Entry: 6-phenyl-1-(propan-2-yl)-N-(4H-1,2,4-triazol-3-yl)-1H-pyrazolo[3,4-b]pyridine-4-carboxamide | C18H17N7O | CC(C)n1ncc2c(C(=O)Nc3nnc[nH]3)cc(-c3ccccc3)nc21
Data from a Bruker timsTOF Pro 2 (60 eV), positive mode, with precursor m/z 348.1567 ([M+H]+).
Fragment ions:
above 30% of base peak: 196.0863, 195.0790, 194.0716, 167.0685, 140.0498
5-30%: 264.0888, 168.0774, 104.0499
